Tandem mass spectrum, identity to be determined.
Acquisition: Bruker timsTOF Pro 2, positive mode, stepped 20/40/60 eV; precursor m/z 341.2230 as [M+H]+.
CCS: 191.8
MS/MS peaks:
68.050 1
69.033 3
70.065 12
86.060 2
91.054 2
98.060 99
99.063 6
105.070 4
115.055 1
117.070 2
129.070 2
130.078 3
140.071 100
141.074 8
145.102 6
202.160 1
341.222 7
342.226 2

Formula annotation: C21H28N2O2
Detected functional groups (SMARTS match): amide, lactam, benzene ring
Identify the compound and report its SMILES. C1CC1N(C(=O)CCN1CCCC1=O)C1CC(c2ccccc2C)C1
